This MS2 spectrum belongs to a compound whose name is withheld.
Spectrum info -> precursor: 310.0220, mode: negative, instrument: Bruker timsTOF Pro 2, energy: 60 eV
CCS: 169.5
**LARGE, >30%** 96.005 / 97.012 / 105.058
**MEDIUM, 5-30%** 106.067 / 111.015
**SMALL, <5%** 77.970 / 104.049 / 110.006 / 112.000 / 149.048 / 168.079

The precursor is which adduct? [M-H]-. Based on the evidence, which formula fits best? C13H13NO4S2. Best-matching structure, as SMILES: Cc1ccc(S(=O)(=O)Nc2ccc(C(=O)O)c(C)c2)s1.
